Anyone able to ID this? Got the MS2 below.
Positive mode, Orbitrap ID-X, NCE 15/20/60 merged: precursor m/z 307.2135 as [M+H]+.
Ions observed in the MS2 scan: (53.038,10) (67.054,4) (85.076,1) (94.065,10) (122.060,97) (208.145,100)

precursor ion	C16H27N4O2+
fragments	208.145 C11H18N3O+, 122.060 C7H8NO+, 53.038 C4H5+
formula	C16H26N4O2
smiles	COc1ccc(CN2CCN(C(=O)NC(C)(C)C)CC2)cn1
name	N-TERT-BUTYL-4-[(6-METHOXYPYRIDIN-3-YL)METHYL]PIPERAZINE-1-CARBOXAMIDE
